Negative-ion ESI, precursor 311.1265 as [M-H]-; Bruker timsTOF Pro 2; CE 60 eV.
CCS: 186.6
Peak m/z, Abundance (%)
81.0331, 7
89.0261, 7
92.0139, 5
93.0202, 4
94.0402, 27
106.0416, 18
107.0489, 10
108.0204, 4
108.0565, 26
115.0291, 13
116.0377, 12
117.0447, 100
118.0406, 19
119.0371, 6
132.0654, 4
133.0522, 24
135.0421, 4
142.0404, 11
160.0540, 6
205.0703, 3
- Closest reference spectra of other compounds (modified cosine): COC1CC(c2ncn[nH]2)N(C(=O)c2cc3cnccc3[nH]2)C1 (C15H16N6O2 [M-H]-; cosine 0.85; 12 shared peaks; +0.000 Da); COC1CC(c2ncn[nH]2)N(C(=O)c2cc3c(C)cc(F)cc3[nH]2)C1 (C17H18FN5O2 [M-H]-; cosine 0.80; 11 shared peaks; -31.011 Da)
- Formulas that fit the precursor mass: C13H25ClO6 (-0.6 ppm), C15H16N6O2 (+1.0 ppm), C12H20ClF3N4 (+2.9 ppm), C11H24N2O6S (-5.5 ppm), C16H25O2PS (+8.0 ppm); 40 CHNOPSFCl formulas within 10 ppm
- Predicted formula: C15H16N6O2
- Note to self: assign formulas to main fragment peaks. 133.0522 C6H5N4-, 118.0406 C6H4N3-, 117.0447 C7H5N2-, 116.0377 C7H4N2-, 115.0291 C7H3N2-, 108.0565 C5H6N3-, 106.0416 C5H4N3-, 94.0402 C4H4N3-
- Inferred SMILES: COC1CC(c2ncn[nH]2)N(C(=O)c2cccc3[nH]ncc23)C1
